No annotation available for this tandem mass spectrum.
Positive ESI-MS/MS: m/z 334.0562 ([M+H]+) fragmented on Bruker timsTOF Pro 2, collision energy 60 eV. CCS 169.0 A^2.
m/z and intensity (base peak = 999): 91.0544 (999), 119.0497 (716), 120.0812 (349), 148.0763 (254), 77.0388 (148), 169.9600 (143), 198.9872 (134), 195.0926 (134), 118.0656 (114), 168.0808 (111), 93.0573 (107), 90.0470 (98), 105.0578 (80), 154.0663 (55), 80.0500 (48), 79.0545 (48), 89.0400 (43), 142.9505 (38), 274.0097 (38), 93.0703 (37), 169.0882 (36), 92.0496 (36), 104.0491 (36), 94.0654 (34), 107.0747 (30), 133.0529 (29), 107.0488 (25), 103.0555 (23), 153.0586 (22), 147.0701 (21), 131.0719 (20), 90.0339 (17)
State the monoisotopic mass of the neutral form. 333.0477
The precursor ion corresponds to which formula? C15H17BrN3O+
Major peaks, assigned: 148.0763 C9H10NO+, 120.0812 C8H10N+, 119.0497 C8H7O+, 91.0544 C7H7+, 77.0388 C6H5+
Which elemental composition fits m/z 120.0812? C8H10N+
Assign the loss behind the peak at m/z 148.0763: C6H7BrN2
Any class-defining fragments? 91.0544 = benzyl/tropylium; 77.0388 = phenyl
Provide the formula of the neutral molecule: C15H16BrN3O
What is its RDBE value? 9
Can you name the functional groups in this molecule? amide; aniline nitrogen; benzene ring; pyridine; aryl bromide
Proposed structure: c1(CNc2ncc(C)cc2Br)cccc(C(=O)NC)c1
